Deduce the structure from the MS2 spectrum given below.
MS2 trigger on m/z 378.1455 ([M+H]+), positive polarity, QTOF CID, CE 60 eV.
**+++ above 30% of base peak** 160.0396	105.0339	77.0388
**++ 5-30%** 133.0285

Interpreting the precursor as [M+H]+ gives M = 378.1455 - 1.0073, i.e. 377.1382 Da.
Formula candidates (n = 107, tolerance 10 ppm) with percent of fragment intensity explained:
C14H19N9O2S 0.0 ppm, 100%
C18H20FN3O5 -1.3 ppm, 100%
C21H19N3O4 +1.8 ppm, 100%
C19H24NO5P -2.6 ppm, 100%
Result: C21H19N3O4 (+1.8 ppm, RDBE 14). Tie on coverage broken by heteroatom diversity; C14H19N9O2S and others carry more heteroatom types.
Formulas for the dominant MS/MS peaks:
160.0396 C9H6NO2+, loss of C12H14N2O2
133.0285 C8H5O2+, loss of C13H15N3O2
105.0339 C7H5O+, loss of C14H15N3O3; benzoyl
77.0388 C6H5+, loss of C15H15N3O4; phenyl
Portions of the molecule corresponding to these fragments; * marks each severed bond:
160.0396 *CN1C(=O)c2ccccc2C1=O
133.0285 *C(=O)c1ccccc1C(*)=O
105.0339 *C(=O)c1ccccc1
77.0388 *c1ccccc1
Compound: C(=O)(CN1C(=O)c2ccccc2C1=O)N1CCN(C(=O)c2ccccc2)CC1; Formula: C21H19N3O4
